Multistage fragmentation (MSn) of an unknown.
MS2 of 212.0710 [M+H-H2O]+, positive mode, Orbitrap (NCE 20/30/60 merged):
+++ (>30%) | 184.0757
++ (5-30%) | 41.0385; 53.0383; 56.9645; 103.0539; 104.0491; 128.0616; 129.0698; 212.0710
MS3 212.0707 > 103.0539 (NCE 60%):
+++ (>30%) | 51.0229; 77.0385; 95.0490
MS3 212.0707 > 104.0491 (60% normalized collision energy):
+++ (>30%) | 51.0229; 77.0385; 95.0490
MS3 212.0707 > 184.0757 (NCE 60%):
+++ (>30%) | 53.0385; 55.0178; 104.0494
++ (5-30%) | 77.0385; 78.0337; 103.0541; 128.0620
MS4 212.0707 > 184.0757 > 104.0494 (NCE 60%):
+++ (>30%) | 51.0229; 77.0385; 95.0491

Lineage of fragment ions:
C13H10NO2+ -(CO)-> C12H10NO+
1. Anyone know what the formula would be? C13H11NO3
2. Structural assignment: O=C(O)c1nc(-c2ccccc2)oc1C1CC1
3. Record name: 5-CYCLOPROPYL-2-PHENYL-1,3-OXAZOLE-4-CARBOXYLIC ACID
